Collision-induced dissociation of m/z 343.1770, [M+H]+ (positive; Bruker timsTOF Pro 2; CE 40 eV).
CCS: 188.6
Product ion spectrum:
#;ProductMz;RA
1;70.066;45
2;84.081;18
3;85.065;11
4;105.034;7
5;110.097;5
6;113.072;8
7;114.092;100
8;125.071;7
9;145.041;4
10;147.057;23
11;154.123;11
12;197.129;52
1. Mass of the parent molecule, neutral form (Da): 342.1692
2. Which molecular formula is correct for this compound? C18H22N4O3
3. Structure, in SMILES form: O=C(NCC1CCN1C1CCOCC1)c1nnc(-c2ccccc2)o1
